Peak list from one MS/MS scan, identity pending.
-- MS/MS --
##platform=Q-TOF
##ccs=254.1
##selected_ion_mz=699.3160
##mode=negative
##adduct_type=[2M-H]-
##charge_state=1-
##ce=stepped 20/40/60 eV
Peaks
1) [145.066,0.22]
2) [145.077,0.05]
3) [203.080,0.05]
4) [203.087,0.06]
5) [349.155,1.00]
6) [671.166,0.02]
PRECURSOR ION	C42H43N4O6-
FRAGMENTS	349.155 C21H21N2O3-; 145.077 C9H9N2-; 145.066 C10H9O-
FORMULA	C21H22N2O3
SMILES	CN1C(=O)CCc2cc(C(=O)NC3CCCc4c(O)cccc43)ccc21
